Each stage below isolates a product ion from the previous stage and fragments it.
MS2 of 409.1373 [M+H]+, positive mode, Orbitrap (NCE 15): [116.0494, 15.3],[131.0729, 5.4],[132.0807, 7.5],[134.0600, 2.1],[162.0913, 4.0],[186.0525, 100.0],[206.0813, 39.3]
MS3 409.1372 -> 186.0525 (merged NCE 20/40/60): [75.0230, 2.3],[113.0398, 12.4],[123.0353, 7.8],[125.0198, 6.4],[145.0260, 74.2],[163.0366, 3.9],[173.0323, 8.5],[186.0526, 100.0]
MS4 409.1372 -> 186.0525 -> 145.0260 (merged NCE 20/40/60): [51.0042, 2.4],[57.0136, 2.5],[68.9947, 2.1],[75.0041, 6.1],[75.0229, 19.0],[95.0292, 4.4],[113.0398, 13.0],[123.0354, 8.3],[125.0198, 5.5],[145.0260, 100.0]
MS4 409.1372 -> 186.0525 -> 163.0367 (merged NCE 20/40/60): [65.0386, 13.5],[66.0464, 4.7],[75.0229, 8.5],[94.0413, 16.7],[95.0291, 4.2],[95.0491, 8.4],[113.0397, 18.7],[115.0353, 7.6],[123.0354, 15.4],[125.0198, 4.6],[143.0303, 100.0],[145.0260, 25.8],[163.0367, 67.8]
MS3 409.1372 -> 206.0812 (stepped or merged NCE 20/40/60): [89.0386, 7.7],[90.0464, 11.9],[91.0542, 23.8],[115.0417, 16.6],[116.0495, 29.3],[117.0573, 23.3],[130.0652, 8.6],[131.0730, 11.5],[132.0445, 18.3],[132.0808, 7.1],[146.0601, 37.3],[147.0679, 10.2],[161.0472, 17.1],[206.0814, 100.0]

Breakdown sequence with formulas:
C20H20F3N2O4+ -(C11H13NO4)-> C9H7F3N+ -(C2H3N)-> C7H4F3+
C20H20F3N2O4+ -(C9H8F3NO)-> C11H12NO3+
So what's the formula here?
C20H19F3N2O4
Identify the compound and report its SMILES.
FC(F)(F)c1cccc(C(C)=NOCc2ccccc2C(=NOC)C(=O)OC)c1
Exam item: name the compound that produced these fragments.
Trifloxystrobin
